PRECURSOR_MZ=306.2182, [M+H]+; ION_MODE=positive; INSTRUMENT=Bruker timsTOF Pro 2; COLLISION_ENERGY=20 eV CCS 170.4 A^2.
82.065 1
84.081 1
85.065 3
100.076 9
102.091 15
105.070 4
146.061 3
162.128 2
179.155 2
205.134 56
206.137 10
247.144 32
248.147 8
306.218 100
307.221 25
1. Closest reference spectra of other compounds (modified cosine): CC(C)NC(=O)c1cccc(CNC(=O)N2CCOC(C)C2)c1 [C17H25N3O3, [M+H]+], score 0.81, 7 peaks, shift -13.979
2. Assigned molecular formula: C17H27N3O2
3. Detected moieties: tertiary amine; urea; benzene ring
4. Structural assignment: CCN(C)Cc1cccc(CNC(=O)NCC2CCCO2)c1
